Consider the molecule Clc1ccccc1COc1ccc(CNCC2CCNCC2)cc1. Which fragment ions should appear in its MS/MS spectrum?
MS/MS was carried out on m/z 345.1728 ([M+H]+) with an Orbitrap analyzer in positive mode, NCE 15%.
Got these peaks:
231.057,100.0|345.172,26.5|125.015,25.7|98.096,9.7
